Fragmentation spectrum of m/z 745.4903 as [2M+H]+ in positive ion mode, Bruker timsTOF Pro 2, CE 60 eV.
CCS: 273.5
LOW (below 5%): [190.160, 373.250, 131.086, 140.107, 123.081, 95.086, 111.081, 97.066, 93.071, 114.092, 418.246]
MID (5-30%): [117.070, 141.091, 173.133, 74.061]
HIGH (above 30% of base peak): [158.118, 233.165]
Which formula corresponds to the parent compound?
C22H32N2O3
Translate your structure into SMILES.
CC(C)C1CC(CNC(=O)NC2CCOC3(CCOC3)C2)c2ccccc21
